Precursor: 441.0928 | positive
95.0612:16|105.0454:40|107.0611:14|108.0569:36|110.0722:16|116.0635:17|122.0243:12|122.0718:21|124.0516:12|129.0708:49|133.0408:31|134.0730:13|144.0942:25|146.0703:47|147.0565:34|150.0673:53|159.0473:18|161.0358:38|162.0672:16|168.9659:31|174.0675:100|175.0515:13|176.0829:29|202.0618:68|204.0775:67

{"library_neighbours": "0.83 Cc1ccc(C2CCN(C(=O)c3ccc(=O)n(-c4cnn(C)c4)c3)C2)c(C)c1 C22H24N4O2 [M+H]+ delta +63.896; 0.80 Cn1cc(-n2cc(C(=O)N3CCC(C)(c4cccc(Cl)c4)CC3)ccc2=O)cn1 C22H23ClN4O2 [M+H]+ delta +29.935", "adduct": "[M+H]+", "formula": "C21H21BrN4O2", "smiles": "Cn1cc(-n2cc(C(=O)N3CCC(c4cccc(Br)c4)CC3)ccc2=O)cn1", "instrument": "Bruker timsTOF Pro 2", "collision_energy": "60 eV", "ccs": "206.6"}
